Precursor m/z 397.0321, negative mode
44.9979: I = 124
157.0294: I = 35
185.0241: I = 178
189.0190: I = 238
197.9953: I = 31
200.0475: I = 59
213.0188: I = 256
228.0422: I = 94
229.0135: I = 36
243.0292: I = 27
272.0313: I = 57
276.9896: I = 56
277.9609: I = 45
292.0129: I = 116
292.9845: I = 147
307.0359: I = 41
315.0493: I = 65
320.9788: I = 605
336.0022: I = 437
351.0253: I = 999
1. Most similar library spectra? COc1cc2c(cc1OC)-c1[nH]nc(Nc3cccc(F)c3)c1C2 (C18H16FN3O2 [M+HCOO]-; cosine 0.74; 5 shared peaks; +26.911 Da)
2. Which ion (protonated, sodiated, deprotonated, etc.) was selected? [M+HCOO]-
3. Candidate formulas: C10H22ClO5PS2 (+1.2 ppm), C16H13ClO7 (-3.1 ppm), C8H5ClF4N10 (+4.4 ppm); 77 CHNOPSFCl formulas within 5 ppm
4. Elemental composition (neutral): C16H13ClO7
5. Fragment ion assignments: 351.0253 C16H12ClO7-; 336.0022 C15H9ClO7-; 320.9788 C14H6ClO7-
6. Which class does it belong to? Isocoumarins and derivatives
7. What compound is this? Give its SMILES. c1(O)cc(OC)cc2c3c(oc(=O)c12)C(=O)C(OC)=C(Cl)C3(C)O
8. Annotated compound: (1R)-2-chloro-1,7-dihydroxy-3,9-dimethoxy-1-methylbenzo[c]chromene-4,6-dione
9. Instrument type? Orbitrap ID-X, MSn scans merged into one pseudo-MS2
10. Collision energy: merged NCE 15/20/40/60
